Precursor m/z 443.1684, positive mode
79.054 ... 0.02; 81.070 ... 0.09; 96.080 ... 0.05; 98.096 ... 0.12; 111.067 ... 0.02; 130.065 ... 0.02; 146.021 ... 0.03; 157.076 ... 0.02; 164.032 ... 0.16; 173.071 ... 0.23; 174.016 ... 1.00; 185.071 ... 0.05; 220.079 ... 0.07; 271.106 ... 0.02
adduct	[M+H]+
formula	C23H21F3N4O2
groups	amide; benzene ring; pyridine; piperidine; trifluoromethyl
smiles	O=C(c1ccc(C(F)(F)F)nc1)N1CCC(Cn2nc(-c3ccccc3)ccc2=O)CC1
instrument	Orbitrap ID-X
collision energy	NCE 60%
